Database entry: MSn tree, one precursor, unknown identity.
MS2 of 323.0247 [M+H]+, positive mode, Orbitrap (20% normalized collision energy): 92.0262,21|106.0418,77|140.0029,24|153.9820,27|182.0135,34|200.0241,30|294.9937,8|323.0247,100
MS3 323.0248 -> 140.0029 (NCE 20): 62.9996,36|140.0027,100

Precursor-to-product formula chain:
C9H19Cl3N2O2P+ -(C5H11ClNO2P)-> C4H8Cl2N+
Anyone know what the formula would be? C9H18Cl3N2O2P
So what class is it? Isofamides
Best-matching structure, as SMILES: O=P1(N(CCCl)CCCl)OCCCN1CCCl
Proper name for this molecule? Trofosfamide
